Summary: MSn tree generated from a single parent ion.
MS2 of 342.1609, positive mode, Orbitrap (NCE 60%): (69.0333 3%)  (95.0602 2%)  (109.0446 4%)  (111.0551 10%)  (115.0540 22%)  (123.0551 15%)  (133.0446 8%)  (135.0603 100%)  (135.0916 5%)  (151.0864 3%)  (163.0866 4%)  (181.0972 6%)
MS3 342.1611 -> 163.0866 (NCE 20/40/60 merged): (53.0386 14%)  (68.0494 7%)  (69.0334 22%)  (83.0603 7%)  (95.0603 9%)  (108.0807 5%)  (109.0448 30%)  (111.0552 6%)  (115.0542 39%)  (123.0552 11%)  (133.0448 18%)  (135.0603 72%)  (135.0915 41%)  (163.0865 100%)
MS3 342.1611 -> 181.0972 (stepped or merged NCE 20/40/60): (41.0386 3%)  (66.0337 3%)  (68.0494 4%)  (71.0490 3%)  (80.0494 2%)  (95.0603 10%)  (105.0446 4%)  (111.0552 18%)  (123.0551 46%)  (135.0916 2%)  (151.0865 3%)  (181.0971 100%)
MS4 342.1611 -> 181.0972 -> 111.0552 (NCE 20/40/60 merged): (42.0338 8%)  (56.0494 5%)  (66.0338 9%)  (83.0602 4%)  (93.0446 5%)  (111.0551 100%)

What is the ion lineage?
C19H21FN3O2+ -(C10H10FNO)-> C9H11N2O+
Selected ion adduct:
[M+H]+
From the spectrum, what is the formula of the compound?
C19H20FN3O2
Annotation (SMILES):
Cc1ccc(=O)n(CC2CN(C(=O)C3(c4ccc(F)cc4)CC3)C2)n1
Known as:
2-({1-[1-(4-fluorophenyl)cyclopropanecarbonyl]azetidin-3-yl}methyl)-6-methyl-2,3-dihydropyridazin-3-one
